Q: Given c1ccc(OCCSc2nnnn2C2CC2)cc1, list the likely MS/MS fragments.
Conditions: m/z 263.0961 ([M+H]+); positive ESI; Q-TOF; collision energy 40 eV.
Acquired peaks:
{"peaks": [[77.039, 100], [86.006, 13], [91.055, 39], [93.070, 28], [97.011, 15], [103.055, 30], [121.065, 28], [125.007, 16]]}
